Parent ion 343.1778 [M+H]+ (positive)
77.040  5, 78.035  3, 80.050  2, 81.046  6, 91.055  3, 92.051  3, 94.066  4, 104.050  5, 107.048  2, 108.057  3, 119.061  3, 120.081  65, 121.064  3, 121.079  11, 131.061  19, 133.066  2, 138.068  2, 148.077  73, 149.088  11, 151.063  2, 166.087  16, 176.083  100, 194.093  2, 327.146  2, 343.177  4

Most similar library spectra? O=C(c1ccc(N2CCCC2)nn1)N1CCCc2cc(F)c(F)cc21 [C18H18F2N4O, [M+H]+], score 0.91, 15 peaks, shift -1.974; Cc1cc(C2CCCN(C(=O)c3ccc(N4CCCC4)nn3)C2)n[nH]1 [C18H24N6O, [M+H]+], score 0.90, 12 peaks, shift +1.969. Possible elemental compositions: C9H27N8O2PS (-2.9 ppm), C10H24ClFN8O2 (+3.1 ppm), C17H30Cl2F2 (+3.7 ppm), C18H22N4O3 (+3.9 ppm), C12H27FN4O4S (-9.3 ppm); 46 CHNOPSFCl formulas within 10 ppm. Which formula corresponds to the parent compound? C18H22N4O3. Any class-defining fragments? 77.040 = phenyl. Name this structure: N-(3,4-dimethoxyphenyl)-N-methyl-6-(pyrrolidin-1-yl)pyridazine-3-carboxamide. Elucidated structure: COc1ccc(N(C)C(=O)c2ccc(N3CCCC3)nn2)cc1OC. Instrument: Bruker timsTOF Pro 2. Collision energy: 40 eV.
